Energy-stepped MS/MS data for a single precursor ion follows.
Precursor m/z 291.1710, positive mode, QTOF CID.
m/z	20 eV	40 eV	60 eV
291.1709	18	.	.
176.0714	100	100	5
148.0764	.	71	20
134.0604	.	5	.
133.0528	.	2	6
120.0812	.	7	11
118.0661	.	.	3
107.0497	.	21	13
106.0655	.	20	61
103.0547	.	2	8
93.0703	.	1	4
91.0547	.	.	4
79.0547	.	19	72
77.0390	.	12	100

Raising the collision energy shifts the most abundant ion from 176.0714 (C10H10NO2+) to 77.0390 (C6H5+).
- In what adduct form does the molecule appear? [M+H]+
- Which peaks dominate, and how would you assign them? 176.0714 C10H10NO2+, 148.0764 C9H10NO+, 120.0812 C8H10N+, 107.0497 C7H7O+, 106.0655 C7H8N+, 79.0547 C6H7+, 77.0390 C6H5+
- Determine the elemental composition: C16H22N2O3
- Identify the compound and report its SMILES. CC(=O)Nc1cc(C(=O)N2CC(C)OC(C)C2)ccc1C
